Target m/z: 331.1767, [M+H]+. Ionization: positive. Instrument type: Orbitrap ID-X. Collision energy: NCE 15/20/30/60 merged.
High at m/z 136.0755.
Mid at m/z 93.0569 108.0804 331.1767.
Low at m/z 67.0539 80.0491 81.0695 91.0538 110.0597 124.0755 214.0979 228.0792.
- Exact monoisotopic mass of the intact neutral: 330.1692
- Annotated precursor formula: C17H23N4O3+
- Propose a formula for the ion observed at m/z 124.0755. C7H10NO+
- What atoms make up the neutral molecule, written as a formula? C17H22N4O3
- Double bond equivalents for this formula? 9
- Any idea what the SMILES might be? Cc1cc(C)c(CNC(=O)c2n[nH]c3c2CC(C)OC3C)c(=O)[nH]1
